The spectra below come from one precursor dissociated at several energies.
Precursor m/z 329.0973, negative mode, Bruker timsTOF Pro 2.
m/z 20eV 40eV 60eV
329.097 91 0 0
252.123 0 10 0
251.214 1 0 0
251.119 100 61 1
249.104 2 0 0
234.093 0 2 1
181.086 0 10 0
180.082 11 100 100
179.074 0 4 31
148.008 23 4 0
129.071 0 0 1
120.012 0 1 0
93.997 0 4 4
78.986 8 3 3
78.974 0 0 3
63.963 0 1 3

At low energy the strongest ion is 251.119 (C16H15N2O-), but at high energy 180.082 (C13H10N-) outgrows it.
1. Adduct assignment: [M-H]-
2. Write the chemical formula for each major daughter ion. 251.119 C16H15N2O-, 180.082 C13H10N-, 148.008 C4H6NO3S-
3. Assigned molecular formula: C17H18N2O3S
4. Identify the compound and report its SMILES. CC(NS(C)(=O)=O)C(=O)Nc1ccc2c(c1)Cc1ccccc1-2
5. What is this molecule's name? N-(9H-fluoren-2-yl)-2-methanesulfonamidopropanamide
